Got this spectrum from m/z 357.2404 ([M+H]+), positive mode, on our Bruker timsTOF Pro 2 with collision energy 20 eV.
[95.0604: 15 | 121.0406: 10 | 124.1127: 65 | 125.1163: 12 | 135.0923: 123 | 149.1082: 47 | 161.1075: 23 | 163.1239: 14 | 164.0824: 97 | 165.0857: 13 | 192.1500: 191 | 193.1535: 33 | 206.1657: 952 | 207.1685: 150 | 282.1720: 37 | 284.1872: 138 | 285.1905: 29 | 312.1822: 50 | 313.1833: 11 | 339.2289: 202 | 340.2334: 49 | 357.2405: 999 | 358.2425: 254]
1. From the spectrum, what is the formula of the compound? C19H28N6O
2. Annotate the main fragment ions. 339.2289 C19H27N6+; 312.1822 C17H22N5O+; 284.1872 C16H22N5+; 206.1657 C12H20N3+; 192.1500 C11H18N3+; 164.0824 C8H10N3O+; 135.0923 C8H11N2+; 124.1127 C8H14N+
3. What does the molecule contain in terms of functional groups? amide, tertiary amine, piperidine, pyrazole
4. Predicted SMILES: c1(C)cnc(C(=O)N(C)CC2CCCN(CC)C2c2cnn(C)c2)cn1
5. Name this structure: N-{[(2R,3S)-1-ethyl-2-(1-methyl-1H-pyrazol-4-yl)piperidin-3-yl]methyl}-N,5-dimethylpyrazine-2-carboxamide
